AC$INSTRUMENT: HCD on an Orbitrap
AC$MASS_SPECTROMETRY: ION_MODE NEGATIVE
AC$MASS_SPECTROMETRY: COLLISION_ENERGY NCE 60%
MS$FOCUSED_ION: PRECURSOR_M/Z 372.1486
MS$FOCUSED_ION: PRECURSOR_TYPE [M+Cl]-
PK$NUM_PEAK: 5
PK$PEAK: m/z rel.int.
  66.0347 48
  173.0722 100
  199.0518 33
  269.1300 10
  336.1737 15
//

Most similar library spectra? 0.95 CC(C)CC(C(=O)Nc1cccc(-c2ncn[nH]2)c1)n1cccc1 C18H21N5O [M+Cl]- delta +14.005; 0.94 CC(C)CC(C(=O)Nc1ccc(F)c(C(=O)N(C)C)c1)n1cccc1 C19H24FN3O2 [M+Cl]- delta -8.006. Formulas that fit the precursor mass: C20H23N3O2 (+0.5 ppm), C13H23N9S (-1.5 ppm), C14H29Cl2N5 (-2.4 ppm), C19H28ClNO2 (-4.9 ppm); 16 CHNOPSFCl formulas within 5 ppm. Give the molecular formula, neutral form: C20H23N3O2. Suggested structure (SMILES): Cc1cc(=O)[nH]c2cc(NC(=O)C(CC(C)C)n3cccc3)ccc12.
